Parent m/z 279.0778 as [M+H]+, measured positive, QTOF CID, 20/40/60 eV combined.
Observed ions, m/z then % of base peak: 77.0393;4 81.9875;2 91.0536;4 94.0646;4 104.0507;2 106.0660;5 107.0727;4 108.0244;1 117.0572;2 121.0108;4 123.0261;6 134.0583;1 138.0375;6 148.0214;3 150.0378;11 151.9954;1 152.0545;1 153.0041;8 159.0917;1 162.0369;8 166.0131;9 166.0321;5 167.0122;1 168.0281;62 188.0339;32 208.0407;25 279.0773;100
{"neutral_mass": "278.0701", "precursor_ion": "C11H14F3N2OS+", "fragments": "208.0407 C8H9F3NS+, 188.0339 C8H8F2NS+, 168.0281 C8H7FNS+", "formula": "C11H13F3N2OS", "rdbe": "5", "groups": "amide, secondary amine, thioether, benzene ring, trifluoromethyl", "smiles": "CNCC(=O)Nc1ccc(C)cc1SC(F)(F)F", "name": "N-{4-methyl-2-[(trifluoromethyl)sulfanyl]phenyl}-2-(methylamino)acetamide"}
